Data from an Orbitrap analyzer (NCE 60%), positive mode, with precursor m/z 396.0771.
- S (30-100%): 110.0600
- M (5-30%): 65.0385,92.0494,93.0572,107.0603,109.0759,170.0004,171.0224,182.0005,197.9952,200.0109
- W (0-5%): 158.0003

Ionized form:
[M+H]+
Neutral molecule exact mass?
395.0707
Elemental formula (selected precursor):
C17H19ClN3O4S+
Which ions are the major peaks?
182.0005 C8H5ClNO2+, 171.0224 C6H7N2O2S+, 107.0603 C6H7N2+, 93.0572 C6H7N+, 92.0494 C6H6N+
Give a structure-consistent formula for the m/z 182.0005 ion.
C8H5ClNO2+
m/z 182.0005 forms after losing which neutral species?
C9H14N2O2S
Formula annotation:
C17H18ClN3O4S
What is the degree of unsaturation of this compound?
10
What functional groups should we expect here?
lactam, sulfonamide, benzene ring, pyridine, aryl chloride
Tentative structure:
CC(C)N(Cc1ccccn1)S(=O)(=O)c1cc2c(cc1Cl)NC(=O)CO2
